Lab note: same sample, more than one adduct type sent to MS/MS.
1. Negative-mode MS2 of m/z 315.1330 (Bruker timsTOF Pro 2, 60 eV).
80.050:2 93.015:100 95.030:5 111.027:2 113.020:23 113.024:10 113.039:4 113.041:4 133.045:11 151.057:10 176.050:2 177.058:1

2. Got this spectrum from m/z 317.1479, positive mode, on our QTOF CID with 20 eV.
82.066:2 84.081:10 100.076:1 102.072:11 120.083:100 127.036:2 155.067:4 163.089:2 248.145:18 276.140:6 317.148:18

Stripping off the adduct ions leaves 316.1403 from 315.1330 as [M-H]-, 316.1406 from 317.1479 as [M+H]+.
Q: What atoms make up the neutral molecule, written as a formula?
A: C15H19F3N2O2
Q: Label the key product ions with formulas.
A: from the [M-H]- precursor, 133.045 C9H6F-; 113.041 C6H6FO-; 113.020 C6H3F2-; 95.030 C6H4F-; 93.015 C6H2F-
Q: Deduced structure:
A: C(CC)(NC(=O)N1CC(F)CC1CO)c1ccc(F)cc1F
